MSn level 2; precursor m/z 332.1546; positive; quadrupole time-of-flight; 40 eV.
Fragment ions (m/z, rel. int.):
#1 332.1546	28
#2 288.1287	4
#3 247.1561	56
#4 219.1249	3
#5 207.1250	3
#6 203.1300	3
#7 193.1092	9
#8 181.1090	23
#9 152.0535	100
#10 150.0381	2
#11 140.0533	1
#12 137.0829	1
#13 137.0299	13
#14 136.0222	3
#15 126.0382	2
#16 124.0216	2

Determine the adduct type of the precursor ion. [M+H]+
If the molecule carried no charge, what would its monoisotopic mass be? 331.1467
Can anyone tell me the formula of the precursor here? C16H22N5OS+
Fragment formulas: 288.1287 C14H18N5S+, 247.1561 C13H19N4O+, 193.1092 C9H13N4O+, 181.1090 C8H13N4O+, 152.0535 C8H10NS+, 137.0299 C7H7NS+
Looking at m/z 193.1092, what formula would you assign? C9H13N4O+
Loss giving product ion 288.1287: C2H4O
What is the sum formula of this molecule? C16H21N5OS
Double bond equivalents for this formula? 9
What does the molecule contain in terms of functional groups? aniline nitrogen, piperidine, morpholine, thiazole, pyrimidine
Resolved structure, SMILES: c1nc(N2CCOCC2)cc(N2CCCC(c3nccs3)C2)n1
